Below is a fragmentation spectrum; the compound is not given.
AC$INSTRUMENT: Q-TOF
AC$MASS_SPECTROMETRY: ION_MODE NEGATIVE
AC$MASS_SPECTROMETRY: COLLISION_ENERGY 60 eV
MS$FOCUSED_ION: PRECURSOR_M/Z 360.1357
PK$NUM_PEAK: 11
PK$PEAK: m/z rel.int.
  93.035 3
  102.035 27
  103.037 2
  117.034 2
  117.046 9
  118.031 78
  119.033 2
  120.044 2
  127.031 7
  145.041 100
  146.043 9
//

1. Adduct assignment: [M-H]-
2. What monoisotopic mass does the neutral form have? 361.1426
3. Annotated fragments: 145.041 C8H5N2O-; 127.031 C8H3N2-; 118.031 C7H4NO-; 117.046 C7H5N2-; 102.035 C7H4N-
4. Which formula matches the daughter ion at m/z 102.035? C7H4N-
5. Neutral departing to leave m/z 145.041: C13H13NO2
6. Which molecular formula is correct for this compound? C21H19N3O3
7. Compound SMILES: O=C(NC1CC2(CCC2)Oc2ccccc21)c1n[nH]c(=O)c2ccccc12
